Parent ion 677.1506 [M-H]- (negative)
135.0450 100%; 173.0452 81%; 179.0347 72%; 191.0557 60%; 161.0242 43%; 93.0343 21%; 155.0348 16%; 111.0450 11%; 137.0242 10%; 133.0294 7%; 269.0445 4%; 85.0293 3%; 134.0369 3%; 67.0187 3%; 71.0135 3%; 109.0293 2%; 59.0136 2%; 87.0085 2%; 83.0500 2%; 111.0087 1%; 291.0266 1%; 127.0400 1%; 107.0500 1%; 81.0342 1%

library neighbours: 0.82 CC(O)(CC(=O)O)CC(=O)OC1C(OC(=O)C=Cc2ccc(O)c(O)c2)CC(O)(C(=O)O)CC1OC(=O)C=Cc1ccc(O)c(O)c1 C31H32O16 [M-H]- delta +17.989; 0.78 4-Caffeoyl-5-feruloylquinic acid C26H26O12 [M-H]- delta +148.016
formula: C34H30O15
np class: Shikimates and Phenylpropanoids > Phenylpropanoids (C6-C3) > Cinnamic acids and derivatives
smiles: O=C(C=Cc1ccc(O)c(O)c1)OC1CC(O)(C(=O)O)CC(OC(=O)C=Cc2ccc(O)c(O)c2)C1OC(=O)C=Cc1ccc(O)c(O)c1
name: 3,4,5-tricaffeoylquinic acid
instrument: Orbitrap ID-X
collision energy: 60% (normalized)
